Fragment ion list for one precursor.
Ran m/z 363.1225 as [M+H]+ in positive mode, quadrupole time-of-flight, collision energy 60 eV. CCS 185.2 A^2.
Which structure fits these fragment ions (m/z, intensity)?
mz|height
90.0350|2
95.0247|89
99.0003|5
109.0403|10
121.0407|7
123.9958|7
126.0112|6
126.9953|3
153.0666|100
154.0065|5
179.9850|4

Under [M+H]+, neutral M equals 363.1225 - 1.0073 = 362.1152 Da.
A 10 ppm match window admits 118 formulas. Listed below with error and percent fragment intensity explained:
C10H19ClN10OS -0.1 ppm, 100%
C12H16F2N6O5 +0.6 ppm, 100%
C17H19ClN4O3 +1.8 ppm, 100%
C16H19N4O4P +2.3 ppm, 100%
C15H18N6O3S -2.4 ppm, 100%
C17H19ClN4O3 or C12H16F2N6O5? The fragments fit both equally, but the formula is C17H19ClN4O3 (+1.8 ppm, RDBE 10).
Candidate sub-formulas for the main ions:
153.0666 C7H9N2O2+, loss of C10H11ClN2O
126.0112 C6H5ClN+, loss of C11H15N3O3
123.9958 C6H3ClN+, loss of C11H17N3O3
109.0403 C5H5N2O+, loss of C12H15ClN2O2
95.0247 C4H3N2O+, loss of C13H17ClN2O2
Pieces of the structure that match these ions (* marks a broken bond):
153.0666 *C(=O)c1cnn(CCOC)c1
126.0112 *Nc1ccc(Cl)c(*)c1
123.9958 *Nc1ccc(Cl)c(*)c1
95.0247 *C(=O)c1cnn(*)c1
These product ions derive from COCCn1cc(C(=O)Nc2ccc(Cl)c(C(=O)NC3CC3)c2)cn1, molecular formula C17H19ClN4O3.
